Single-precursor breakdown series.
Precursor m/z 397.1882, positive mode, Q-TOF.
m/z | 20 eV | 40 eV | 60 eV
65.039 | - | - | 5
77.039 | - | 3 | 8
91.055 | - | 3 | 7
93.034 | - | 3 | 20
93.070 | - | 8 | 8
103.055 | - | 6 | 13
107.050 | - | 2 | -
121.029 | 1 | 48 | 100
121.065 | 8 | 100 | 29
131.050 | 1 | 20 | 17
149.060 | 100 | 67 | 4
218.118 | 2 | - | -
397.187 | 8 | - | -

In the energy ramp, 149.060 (C9H9O2+) starts as the base peak and 121.029 (C7H5O2+) ends as it.
adduct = [M+H]+
fragments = 149.060 C9H9O2+; 131.050 C9H7O+; 121.065 C8H9O+; 121.029 C7H5O2+; 103.055 C8H7+; 93.034 C6H5O+
formula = C21H24N4O4
smiles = CCCc1nc(-c2noc(C3CCCN3C(=O)c3ccccc3OCC)n2)co1
